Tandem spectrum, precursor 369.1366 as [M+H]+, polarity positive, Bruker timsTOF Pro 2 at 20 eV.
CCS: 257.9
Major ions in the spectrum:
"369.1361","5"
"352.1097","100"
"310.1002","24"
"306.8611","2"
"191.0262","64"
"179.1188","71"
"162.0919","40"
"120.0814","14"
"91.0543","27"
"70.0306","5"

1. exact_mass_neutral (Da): 368.1292
2. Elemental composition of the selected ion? C21H22ClN2O2+
3. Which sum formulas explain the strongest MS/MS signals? 352.1097 C21H19ClNO2+, 191.0262 C11H8ClO+, 179.1188 C10H15N2O+, 162.0919 C10H12NO+, 91.0543 C7H7+
4. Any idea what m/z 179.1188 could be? C10H15N2O+
5. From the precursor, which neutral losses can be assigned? H3N (ammonia) to 352.1097
6. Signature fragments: 91.0543 = benzyl/tropylium
7. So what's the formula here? C21H21ClN2O2
8. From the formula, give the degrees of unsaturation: 12
9. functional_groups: amide, benzene ring, aryl chloride
10. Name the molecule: 3-(N-benzyl-1-{4-chloro-1H,1aH,6H,6aH-cyclopropa[a]inden-1-yl}formamido)propanamide
11. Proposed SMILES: NC(=O)CCN(Cc1ccccc1)C(=O)C1C2Cc3cc(Cl)ccc3C21
